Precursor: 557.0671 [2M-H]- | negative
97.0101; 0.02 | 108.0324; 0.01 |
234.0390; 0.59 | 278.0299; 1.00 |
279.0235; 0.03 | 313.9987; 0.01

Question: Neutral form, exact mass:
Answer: 279.0365
Question: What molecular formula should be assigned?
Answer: C13H10FNO3S
Question: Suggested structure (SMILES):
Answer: O=C(Cc1ccsc1)Nc1ccc(F)c(C(=O)O)c1
Question: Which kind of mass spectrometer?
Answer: Bruker timsTOF Pro 2
Question: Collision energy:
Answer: 20 eV
Question: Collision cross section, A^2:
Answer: 284.4
